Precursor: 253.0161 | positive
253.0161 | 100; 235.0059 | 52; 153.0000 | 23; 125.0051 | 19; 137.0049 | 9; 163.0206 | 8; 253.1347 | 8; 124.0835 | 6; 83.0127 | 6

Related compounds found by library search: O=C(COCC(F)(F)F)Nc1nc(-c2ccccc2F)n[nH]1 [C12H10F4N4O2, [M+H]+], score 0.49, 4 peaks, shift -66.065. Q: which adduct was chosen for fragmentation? [M+H]+. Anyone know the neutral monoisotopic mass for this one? 252.0092. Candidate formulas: C13H5N2O2P (-0.2 ppm), C11H8O5S (-1.7 ppm), C5H7F3O8 (-1.9 ppm), C12H9FOS2 (+3.7 ppm); 16 CHNOPSFCl formulas within 5 ppm. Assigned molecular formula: C11H8O5S. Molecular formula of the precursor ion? C11H9O5S+. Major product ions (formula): 235.0059 C11H7O4S+; 163.0206 C9H7OS+; 125.0051 C6H5OS+; 83.0127 C4H3O2+. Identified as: 2-(benzenesulfonyl)furan-3-carboxylic acid. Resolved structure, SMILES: O=S(=O)(c1ccccc1)c1occc1C(=O)O. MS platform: Orbitrap ID-X. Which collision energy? NCE 20.
